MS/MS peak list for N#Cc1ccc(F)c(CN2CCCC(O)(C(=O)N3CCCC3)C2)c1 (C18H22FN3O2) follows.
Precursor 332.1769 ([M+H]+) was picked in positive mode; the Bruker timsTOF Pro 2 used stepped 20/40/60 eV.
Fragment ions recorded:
332.1775	999	C18H23FN3O2+
134.0405	722	C8H5FN+
233.1089	235	C13H14FN2O+
98.0603	163	C5H8NO+
72.0811	135	C4H10N+
107.0296	80	C7H4F+
243.0928	77	C14H12FN2O+
163.0669	49	C9H8FN2+
314.1665	24	C18H21FN3O+
CCS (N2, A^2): 180.6
